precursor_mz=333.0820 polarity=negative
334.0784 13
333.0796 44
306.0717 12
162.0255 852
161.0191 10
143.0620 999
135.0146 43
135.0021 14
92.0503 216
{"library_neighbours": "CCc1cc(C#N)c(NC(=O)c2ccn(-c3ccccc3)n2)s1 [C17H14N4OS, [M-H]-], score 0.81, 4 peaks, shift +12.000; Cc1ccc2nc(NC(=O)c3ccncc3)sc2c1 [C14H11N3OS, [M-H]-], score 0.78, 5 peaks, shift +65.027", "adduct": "[M-H]-", "formula": "C18H14N4OS", "smiles": "N#Cc1c(NC(=O)c2ccn(-c3ccccc3)n2)sc2c1CCC2", "instrument": "Bruker timsTOF Pro 2", "collision_energy": "40 eV", "ccs": "187.9"}
